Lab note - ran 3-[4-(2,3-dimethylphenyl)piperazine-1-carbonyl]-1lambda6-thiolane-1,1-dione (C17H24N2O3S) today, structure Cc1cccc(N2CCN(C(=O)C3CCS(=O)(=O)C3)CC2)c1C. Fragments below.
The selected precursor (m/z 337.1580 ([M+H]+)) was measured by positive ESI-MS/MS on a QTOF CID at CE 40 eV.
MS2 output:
Ion m/z      rel. int.
=========================
191.155      100.0
148.113      98.0
129.001      51.7
150.092      42.1
133.089      35.6
216.069      31.0
337.158      22.4
123.068      21.5
189.139      20.0
122.061      17.1
228.139      16.2
124.076      15.7
Collision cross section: 176.7
